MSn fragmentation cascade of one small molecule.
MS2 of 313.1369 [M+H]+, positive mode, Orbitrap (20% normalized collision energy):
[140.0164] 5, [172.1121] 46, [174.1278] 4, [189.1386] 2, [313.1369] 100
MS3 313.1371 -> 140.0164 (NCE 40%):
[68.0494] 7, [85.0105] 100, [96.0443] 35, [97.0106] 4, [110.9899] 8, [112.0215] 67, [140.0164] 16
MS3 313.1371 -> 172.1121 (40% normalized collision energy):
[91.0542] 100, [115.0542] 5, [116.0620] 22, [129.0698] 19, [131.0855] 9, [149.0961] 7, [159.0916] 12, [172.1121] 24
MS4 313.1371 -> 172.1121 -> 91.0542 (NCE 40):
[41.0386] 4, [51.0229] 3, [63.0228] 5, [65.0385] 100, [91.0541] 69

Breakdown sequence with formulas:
C18H21N2OS+ -(C12H15N)-> C6H6NOS+
C18H21N2OS+ -(C6H7NOS)-> C12H14N+ -(C5H7N)-> C7H7+
- Elemental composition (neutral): C18H20N2OS
- Annotated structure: CC(=NNC(=O)Cc1cccs1)c1ccc2c(c1)CCCC2
